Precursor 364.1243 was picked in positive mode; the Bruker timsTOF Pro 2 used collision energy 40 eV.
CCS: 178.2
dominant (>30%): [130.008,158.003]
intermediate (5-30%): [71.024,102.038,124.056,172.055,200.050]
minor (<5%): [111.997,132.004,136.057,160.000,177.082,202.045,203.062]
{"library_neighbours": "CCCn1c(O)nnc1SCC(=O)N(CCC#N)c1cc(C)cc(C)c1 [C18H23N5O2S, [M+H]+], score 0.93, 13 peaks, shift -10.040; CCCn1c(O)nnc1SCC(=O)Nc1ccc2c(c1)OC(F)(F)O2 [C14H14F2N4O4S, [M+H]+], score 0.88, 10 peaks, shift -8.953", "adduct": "[M+H]+", "formula": "C16H18FN5O2S", "rdbe": "10", "smiles": "CCCn1c(O)nnc1SCC(=O)N(CCC#N)c1ccccc1F"}
